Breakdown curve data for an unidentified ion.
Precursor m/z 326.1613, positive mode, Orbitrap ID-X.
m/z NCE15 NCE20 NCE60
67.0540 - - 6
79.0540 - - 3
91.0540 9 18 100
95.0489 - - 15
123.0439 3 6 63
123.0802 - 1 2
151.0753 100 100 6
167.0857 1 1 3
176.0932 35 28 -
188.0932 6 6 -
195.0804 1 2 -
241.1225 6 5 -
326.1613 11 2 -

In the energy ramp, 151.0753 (C9H11O2+) starts as the base peak and 91.0540 (C7H7+) ends as it.
{"adduct": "[M+H]+", "fragments": "176.0932 C8H10N5+; 151.0753 C9H11O2+; 91.0540 C7H7+", "formula": "C17H19N5O2", "smiles": "CCOc1cccc(CNc2nn[nH]n2)c1OCc1ccccc1", "name": "N-[2-(benzyloxy)-3-ethoxybenzyl]-1H-tetrazol-5-amine"}
